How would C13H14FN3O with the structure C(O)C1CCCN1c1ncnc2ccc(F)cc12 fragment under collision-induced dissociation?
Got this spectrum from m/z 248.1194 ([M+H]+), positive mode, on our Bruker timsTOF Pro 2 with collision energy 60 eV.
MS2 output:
95.030 (11), 100.019 (21), 120.025 (47), 121.033 (50), 134.041 (7), 136.044 (19), 147.036 (100), 149.051 (35), 161.052 (23), 164.062 (11), 175.055 (11), 176.063 (26), 187.063 (7), 188.063 (94), 190.078 (14)
